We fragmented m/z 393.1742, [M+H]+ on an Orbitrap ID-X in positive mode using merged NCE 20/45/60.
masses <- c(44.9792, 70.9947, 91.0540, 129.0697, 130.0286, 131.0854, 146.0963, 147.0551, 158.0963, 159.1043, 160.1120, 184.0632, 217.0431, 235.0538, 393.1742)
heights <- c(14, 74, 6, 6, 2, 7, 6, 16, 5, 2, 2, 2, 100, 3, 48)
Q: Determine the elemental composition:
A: C22H24N4OS
Q: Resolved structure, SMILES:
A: NCC1CN(Cc2csc(-c3ccc(C(N)=O)cc3)n2)CC1c1ccccc1
